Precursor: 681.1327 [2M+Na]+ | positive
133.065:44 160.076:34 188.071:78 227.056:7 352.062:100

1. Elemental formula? C17H15NO4S
2. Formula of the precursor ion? C34H30N2NaO8S2+
3. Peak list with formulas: 352.062 C17H15NNaO4S+; 188.071 C11H10NO2+
4. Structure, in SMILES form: COc1ccc(-c2nc(CS(=O)(=O)c3ccccc3)co2)cc1
5. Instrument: Bruker timsTOF Pro 2
6. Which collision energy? 60 eV
7. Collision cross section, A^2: 243.4
